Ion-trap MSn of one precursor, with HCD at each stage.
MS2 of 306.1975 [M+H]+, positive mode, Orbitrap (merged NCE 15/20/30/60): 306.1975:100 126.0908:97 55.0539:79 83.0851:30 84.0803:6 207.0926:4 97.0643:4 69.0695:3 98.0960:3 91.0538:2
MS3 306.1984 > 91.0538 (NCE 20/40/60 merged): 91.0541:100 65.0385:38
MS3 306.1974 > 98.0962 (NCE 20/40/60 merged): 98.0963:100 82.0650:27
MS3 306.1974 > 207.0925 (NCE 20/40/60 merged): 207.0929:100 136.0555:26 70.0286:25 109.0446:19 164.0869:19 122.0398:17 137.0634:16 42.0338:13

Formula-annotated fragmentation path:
C17H25FN3O+ -(C11H13FN2O)-> C6H12N+
C17H25FN3O+ -(C6H13N)-> C11H12FN2O+
Predicted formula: C17H24FN3O. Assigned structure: C(=O)(N1CCC(C)CC1)N1CCN(c2ccc(F)cc2)CC1. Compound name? 4-(4-fluorophenyl)piperazinyl 4-methylpiperidyl ketone.
